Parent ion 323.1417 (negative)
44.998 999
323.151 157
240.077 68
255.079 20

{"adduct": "[M+HCOO]-", "candidate_formulas": "C8H19FN8S (-0.9 ppm), C17H23ClO (-0.9 ppm), C15H19FN2O2 (+1.6 ppm), C12H20F2N2O3 (-2.5 ppm), C10H20ClFN6 (+4.7 ppm); 8 CHNOPSFCl formulas within 5 ppm", "formula": "C15H19FN2O2", "groups": "alcohol; urea; benzene ring; aryl fluoride", "smiles": "c1(F)ccccc1C1CC(NC(=O)N2CC(CO)C2)C1", "instrument": "Orbitrap ID-X", "collision_energy": "NCE 30%"}
